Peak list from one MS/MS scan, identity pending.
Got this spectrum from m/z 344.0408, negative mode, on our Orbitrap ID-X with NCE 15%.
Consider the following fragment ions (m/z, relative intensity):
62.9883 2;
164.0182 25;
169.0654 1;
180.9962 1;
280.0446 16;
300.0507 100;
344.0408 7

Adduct [M-H]- -> M = 344.0408 + 1.0073 = 345.0481 Da
5 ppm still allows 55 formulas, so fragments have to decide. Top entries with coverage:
C14H13F2NO5S -0.5 ppm, 100%
C8H12F5NO8 -0.7 ppm, 100%
C11H11F4NO7 +2.6 ppm, 100%
Fragment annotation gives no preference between C14H13F2NO5S and C8H12F5NO8; C14H13F2NO5S is the formula (-0.5 ppm, RDBE 8).
The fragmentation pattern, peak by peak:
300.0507 C13H12F2NO3S-, loss of carbon dioxide (CO2)
280.0446 C13H11FNO3S-, loss of CHFO2
164.0182 C5H7FNO2S-, loss of C9H5FO3
Possible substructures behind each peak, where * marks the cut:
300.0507 *C1CN(S(=O)(=O)c2cc3ccccc3o2)CCC1(F)F
Formula C14H13F2NO5S - structure O=C(O)C1CN(S(=O)(=O)c2cc3ccccc3o2)CCC1(F)F.
